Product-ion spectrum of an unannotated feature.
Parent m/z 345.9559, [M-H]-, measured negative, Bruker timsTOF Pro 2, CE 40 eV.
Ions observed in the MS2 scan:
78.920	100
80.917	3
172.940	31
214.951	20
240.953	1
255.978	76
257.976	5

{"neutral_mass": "346.9627", "formula": "C12H11BrFNO3S", "groups": "carboxylic acid, amide, thioether, benzene ring, aryl fluoride, aryl bromide", "smiles": "O=C(NC1(C(=O)O)CCSC1)c1cc(F)cc(Br)c1"}
